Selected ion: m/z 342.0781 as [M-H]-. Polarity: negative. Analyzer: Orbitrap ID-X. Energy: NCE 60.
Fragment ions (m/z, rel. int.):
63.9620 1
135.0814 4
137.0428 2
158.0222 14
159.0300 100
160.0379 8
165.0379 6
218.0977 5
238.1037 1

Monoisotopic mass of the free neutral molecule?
343.0854
Give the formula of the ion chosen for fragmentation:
C16H15F3NO2S-
Main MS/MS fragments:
165.0379 C9H9OS-; 160.0379 C7H5F3N-; 158.0222 C7H3F3N-
Any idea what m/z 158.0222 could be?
C7H3F3N-
Precursor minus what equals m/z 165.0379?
C7H6F3NO
Candidate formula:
C16H16F3NO2S
DBE:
8
Class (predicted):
Benzenoids > Benzene and substituted derivatives > Sulfanilides
Contained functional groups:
aniline nitrogen, sulfonamide, benzene ring, trifluoromethyl
What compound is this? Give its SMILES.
Cc1cc(C)c(S(=O)(=O)Nc2cccc(C(F)(F)F)c2)c(C)c1
Assigned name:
m-3M3FBS
